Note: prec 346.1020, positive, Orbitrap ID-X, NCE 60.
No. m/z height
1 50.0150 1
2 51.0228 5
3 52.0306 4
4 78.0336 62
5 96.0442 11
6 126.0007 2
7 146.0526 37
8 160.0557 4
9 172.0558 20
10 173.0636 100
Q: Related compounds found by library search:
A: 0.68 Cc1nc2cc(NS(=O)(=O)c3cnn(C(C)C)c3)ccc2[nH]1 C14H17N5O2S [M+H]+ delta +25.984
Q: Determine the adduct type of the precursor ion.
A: [M+H]+
Q: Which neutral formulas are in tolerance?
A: C17H16FN3O2S (0.0 ppm), C14H20ClF4NS (+1.8 ppm), C19H17ClFNO2 (+4.5 ppm), C10H13F2N9OS (+4.5 ppm), C18H17FNO3P (+5.0 ppm); 42 CHNOPSFCl formulas within 5 ppm
Q: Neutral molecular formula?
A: C17H16FN3O2S
Q: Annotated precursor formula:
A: C17H17FN3O2S+
Q: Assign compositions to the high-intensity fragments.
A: 172.0558 C11H7FN+; 160.0557 C10H7FN+; 78.0336 C5H4N+
Q: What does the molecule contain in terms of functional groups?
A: secondary amine, benzene ring, pyridine, aryl fluoride
Q: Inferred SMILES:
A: CNCc1cc(-c2ccccc2F)n(S(=O)(=O)c2cccnc2)c1
Q: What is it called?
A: Vonoprazan
